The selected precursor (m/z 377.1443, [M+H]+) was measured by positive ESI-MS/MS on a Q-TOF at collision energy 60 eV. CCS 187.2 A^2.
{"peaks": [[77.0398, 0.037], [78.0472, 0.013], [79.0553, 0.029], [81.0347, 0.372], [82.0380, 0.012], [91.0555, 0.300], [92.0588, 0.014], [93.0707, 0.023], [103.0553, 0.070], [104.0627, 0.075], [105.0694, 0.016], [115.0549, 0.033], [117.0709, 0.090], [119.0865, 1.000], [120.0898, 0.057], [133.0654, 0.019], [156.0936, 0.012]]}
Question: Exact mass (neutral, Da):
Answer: 376.1358
Question: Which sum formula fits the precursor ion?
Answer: C21H21N4OS+
Question: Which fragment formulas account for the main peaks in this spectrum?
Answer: 119.0865 C9H11+; 91.0555 C7H7+; 81.0347 C5H5O+
Question: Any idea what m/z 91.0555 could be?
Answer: C7H7+
Question: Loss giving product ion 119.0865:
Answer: C12H10N4OS
Question: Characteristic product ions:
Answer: 91.0555 = benzyl/tropylium; 77.0398 = phenyl
Question: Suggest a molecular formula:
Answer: C21H20N4OS
Question: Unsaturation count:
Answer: 14
Question: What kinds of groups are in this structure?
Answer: thioether, benzene ring, pyridine, furan
Question: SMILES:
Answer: Cc1ccc(CSc2nnc(-c3ccccn3)n2Cc2ccco2)cc1C
